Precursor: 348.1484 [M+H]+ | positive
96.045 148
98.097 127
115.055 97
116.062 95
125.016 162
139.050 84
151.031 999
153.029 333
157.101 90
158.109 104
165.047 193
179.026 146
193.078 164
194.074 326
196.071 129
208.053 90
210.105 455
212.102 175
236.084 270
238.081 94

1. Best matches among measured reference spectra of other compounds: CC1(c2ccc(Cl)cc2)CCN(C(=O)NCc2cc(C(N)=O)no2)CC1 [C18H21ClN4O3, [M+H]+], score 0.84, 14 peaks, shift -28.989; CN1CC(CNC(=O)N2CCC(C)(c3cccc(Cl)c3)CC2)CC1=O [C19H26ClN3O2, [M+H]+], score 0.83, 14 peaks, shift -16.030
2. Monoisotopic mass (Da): 347.1401
3. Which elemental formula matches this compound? C18H22ClN3O2
4. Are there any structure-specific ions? 125.016 = chlorobenzyl
5. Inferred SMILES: Cc1cc(CNC(=O)N2CCC(C)(c3ccc(Cl)cc3)CC2)on1
6. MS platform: Bruker timsTOF Pro 2
7. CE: 40 eV
8. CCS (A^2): 183.7
